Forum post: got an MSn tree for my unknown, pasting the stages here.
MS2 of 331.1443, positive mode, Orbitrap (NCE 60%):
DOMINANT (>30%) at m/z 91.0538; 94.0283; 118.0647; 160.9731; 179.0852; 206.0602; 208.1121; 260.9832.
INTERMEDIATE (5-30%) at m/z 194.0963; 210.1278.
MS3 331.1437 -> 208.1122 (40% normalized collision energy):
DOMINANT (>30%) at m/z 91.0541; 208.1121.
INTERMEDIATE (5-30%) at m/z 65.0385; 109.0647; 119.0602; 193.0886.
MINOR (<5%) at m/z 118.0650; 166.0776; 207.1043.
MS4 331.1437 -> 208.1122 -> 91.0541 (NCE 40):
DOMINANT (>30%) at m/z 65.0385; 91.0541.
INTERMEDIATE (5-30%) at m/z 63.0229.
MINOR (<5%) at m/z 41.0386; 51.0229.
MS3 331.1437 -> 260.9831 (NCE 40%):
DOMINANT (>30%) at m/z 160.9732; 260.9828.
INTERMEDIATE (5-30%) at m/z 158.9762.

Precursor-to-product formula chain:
C21H19N2O2+ -(C6H5NO2)-> C15H14N+ -(C8H7N)-> C7H7+
- Give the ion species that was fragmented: [M+H-H2O]+
- Based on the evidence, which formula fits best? C21H20N2O3
- Give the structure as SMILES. Cc1ccc(C(O)(C(=O)NN=Cc2ccco2)c2ccc(C)cc2)cc1
